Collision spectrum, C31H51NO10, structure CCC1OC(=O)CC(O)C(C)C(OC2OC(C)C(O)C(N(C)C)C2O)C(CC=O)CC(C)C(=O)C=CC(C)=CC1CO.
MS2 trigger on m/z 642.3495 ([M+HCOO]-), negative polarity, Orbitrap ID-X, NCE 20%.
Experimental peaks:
59.013 / 75 "C2H3O2-", 116.071 / 33 "C5H10NO2-", 125.060 / 36 "C7H9O2-", 269.154 / 75, 287.164 / 35, 297.185 / 100, 315.196 / 34 "C20H27O3-", 566.333 / 45 "C30H48NO9-"
